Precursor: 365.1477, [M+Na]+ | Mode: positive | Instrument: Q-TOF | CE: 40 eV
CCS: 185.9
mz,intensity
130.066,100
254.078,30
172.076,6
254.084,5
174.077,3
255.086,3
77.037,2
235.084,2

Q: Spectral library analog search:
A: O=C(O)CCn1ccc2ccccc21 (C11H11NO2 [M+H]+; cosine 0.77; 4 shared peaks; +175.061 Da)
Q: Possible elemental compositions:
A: C14H25F3N2O2S (-1.2 ppm), C19H22N2O4 (+1.5 ppm), C12H27FN4O2S2 (+7.4 ppm); 57 CHNOPSFCl formulas within 10 ppm
Q: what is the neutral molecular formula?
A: C19H22N2O4
Q: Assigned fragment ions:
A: 254.078 C13H13NNaO3+; 172.076 C11H10NO+; 130.066 C9H8N+
Q: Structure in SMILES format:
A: CC(=O)N1C=Cc2ccccc2C1CC(=O)NC1(C(=O)O)CCCC1
